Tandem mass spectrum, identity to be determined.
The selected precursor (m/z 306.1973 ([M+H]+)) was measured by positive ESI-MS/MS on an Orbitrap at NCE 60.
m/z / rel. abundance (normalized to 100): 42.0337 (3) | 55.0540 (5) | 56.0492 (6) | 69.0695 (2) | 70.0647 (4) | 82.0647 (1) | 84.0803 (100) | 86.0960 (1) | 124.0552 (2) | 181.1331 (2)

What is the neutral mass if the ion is [M+H]+? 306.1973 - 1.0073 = 305.1900 Da.
Accurate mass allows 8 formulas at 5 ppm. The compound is C17H24FN3O (-1.0 ppm, 7 rings plus double bonds).
My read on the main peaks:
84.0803 C5H10N+, loss of C12H15FN2O
70.0647 C4H8N+, loss of C13H17FN2O; pyrrolinium (proline/pyrrolidine immonium)
56.0492 C3H6N+, loss of C14H19FN2O
55.0540 C4H7+, loss of C13H18FN3O
42.0337 C2H4N+, loss of C15H21FN2O
Verdict: Cc1c(F)cccc1NC(=O)N1CCC(CN2CCCC2)C1 (formula C17H24FN3O).
